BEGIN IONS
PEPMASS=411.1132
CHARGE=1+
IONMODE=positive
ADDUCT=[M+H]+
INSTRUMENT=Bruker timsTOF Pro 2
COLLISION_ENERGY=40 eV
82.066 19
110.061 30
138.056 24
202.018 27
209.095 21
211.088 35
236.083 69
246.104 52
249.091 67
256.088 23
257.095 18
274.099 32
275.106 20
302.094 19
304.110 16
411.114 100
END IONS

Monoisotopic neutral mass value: 410.1049. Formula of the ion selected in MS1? C20H19N4O4S+. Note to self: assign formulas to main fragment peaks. 302.094 C18H12N3O2+, 274.099 C17H12N3O+, 256.088 C17H10N3+, 236.083 C14H10N3O+, 202.018 C7H8NO4S+. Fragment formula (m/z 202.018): C7H8NO4S+. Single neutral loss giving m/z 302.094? C2H7NO2S. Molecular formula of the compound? C20H18N4O4S. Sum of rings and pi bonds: 14. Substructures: amide; sulfonamide; benzene ring; furan; imidazole. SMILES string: N(C(=O)c1ccc(S(=O)(=O)N(C)C)o1)c1nc2ccccc2n1-c1ccccc1. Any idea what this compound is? 5-(dimethylsulfamoyl)-N-(1-phenyl-1H-1,3-benzodiazol-2-yl)furan-2-carboxamide.
